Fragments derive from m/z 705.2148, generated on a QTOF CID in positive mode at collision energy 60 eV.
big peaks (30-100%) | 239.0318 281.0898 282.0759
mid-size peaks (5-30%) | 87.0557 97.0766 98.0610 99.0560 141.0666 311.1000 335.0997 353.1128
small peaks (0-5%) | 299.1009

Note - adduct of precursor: [2M+H]+. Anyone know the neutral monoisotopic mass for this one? 352.1035. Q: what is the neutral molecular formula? C17H15F3N2O3. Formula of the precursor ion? C34H31F6N4O6+. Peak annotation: 335.0997 C17H14F3N2O2+; 311.1000 C15H14F3N2O2+; 281.0898 C14H12F3N2O+; 239.0318 C12H6F3O2+; 99.0560 C4H7N2O+; 98.0610 C5H8NO+; 97.0766 C5H9N2+; 87.0557 C3H7N2O+. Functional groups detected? amide, lactam, benzene ring, furan, trifluoromethyl. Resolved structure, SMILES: O=C1CCN(C(=O)c2ccc(-c3cccc(C(F)(F)F)c3)o2)CCN1.
